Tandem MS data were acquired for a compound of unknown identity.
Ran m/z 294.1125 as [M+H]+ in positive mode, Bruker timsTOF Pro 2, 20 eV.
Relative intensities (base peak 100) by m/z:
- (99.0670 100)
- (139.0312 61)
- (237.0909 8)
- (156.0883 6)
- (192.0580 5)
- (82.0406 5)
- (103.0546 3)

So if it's [M+H]+, the molecule itself is 294.1125 - 1.0073 = 293.1052 Da.
A 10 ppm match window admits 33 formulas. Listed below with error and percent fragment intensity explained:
C8H13F2N7O3 +1.5 ppm, 100%
C11H15N7OS -2.2 ppm, 100%
C13H16ClN5O +3.0 ppm, 100%
C12H16N5O2P +3.6 ppm, 100%
C11H12FN7O2 +5.4 ppm, 100%
Equal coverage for C13H16ClN5O and C8H13F2N7O3 in the MS/MS; the formula we report is C13H16ClN5O (+3.0 ppm, RDBE 8).
Assign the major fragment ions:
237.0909 C11H14ClN4+, loss of C2H3NO
156.0883 C5H10N5O+, loss of C8H7Cl
139.0312 C8H8Cl+, loss of C5H9N5O
99.0670 C3H7N4+, loss of C10H10ClNO
82.0406 C3H4N3+, loss of C10H13ClN2O
Fragment-to-structure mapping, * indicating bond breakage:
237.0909 *NCc1cn(C(C)c2ccc(Cl)cc2)nn1
156.0883 *n1cc(CNC(=O)NC)nn1
139.0312 *C(C)c1ccc(Cl)cc1
99.0670 *NCc1cn(*)nn1
Name: 1-({1-[(1R)-1-(4-chlorophenyl)ethyl]-1H-1,2,3-triazol-4-yl}methyl)-3-methylurea; Formula: C13H16ClN5O; SMILES: c1cc(C(C)n2cc(CNC(=O)NC)nn2)ccc1Cl
